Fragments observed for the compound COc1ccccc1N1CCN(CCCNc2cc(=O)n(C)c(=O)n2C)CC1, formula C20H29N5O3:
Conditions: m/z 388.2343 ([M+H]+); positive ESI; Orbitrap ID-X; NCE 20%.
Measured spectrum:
strong (>30%): 388.234 [C20H30N5O3+]
medium (5-30%): 196.108 [C9H14N3O2+] 205.133 [C12H17N2O+] 219.149 [C13H19N2O+] 233.165 [C14H21N2O+] 248.175 [C14H22N3O+]
weak (<5%): 247.167
